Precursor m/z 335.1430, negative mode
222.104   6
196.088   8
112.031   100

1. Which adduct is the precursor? [M-H]-
2. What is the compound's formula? C15H18F2N6O
3. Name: 5-fluoro-2-[4-(5-fluoropyrimidin-4-yl)piperazin-1-yl]-6-(propan-2-yl)-3,4-dihydropyrimidin-4-one
4. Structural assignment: CC(C)c1nc(N2CCN(c3ncncc3F)CC2)[nH]c(=O)c1F
5. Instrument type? Orbitrap ID-X
6. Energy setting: NCE 45
